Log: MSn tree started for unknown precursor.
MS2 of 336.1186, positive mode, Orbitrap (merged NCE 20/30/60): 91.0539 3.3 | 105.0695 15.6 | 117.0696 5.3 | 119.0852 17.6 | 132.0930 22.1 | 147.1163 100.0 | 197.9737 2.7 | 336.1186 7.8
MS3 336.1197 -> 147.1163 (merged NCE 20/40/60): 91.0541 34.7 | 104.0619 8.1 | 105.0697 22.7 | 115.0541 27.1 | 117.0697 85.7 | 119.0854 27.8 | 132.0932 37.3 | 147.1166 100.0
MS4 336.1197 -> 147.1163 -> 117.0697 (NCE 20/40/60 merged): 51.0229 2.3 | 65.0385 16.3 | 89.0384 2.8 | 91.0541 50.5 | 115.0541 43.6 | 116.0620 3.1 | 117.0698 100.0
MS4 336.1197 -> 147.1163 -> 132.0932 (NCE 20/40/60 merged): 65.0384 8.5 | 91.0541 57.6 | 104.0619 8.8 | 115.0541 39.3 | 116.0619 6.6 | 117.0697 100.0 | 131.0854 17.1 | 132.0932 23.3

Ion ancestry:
C16H22N3OS2+ -(C5H7N3OS2)-> C11H15+ -(C2H6)-> C9H9+
C16H22N3OS2+ -(C5H7N3OS2)-> C11H15+ -(CH3)-> C10H12+
Identify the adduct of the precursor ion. [M+H]+
Formula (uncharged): C16H21N3OS2
Which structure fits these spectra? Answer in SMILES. c1cc(CSc2nnc(NC(=O)CC)s2)ccc1C(C)(C)C
